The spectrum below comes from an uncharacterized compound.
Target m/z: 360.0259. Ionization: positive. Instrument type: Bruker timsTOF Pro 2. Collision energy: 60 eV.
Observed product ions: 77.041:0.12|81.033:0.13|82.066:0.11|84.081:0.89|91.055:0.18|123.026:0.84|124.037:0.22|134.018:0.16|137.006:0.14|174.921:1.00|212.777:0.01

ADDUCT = [M+H]+
PRECURSOR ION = C14H19BrNO3S+
FRAGMENTS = 174.921 C5H4BrS+, 123.026 C7H7S+, 84.081 C5H10N+
FORMULA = C14H18BrNO3S
NAME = 1-[4-(5-bromothiophen-2-yl)butanoyl]-3-methylpyrrolidine-3-carboxylic acid
SMILES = CC1(C(=O)O)CCN(C(=O)CCCc2ccc(Br)s2)C1
